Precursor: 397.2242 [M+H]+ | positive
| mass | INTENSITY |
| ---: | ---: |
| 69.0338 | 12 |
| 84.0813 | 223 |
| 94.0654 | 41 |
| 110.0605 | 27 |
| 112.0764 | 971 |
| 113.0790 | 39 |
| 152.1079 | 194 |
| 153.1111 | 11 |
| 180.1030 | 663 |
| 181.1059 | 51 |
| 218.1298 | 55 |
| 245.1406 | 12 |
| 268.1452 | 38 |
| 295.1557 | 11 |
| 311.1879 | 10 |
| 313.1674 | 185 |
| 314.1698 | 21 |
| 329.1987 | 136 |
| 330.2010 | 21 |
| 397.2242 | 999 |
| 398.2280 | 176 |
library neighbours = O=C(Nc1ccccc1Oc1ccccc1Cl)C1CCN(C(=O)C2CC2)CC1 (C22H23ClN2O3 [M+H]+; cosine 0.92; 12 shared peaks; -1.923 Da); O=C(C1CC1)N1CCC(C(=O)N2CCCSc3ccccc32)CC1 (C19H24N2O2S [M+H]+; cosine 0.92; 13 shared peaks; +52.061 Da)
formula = C22H28N4O3
fragments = 180.1030 C10H14NO2+, 112.0764 C6H10NO+, 84.0813 C5H10N+
smiles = CC(C)(C)c1nc(-c2ccc(NC(=O)C3CCN(C(=O)C4CC4)CC3)cc2)no1
instrument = Bruker timsTOF Pro 2
collision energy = stepped 20/40/60 eV
ccs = 214.3
